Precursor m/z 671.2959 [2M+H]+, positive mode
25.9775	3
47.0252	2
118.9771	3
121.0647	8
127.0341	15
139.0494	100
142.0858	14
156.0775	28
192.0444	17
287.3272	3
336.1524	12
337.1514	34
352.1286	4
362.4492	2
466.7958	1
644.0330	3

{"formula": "C17H19F2N3O2", "smiles": "COc1cc(C(=O)NCC2(c3c(F)cccc3F)CCC2)nn1C", "instrument": "Bruker timsTOF Pro 2", "collision_energy": "60 eV", "ccs": "243.5"}
